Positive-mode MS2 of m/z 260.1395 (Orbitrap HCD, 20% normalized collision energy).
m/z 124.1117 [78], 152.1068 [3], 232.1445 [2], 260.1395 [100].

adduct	[M+H]+
formula	C14H17N3O2
fragments	124.1117 C8H14N+
smiles	c1cc(-c2noc(C34CCCCC3NCC4)n2)co1
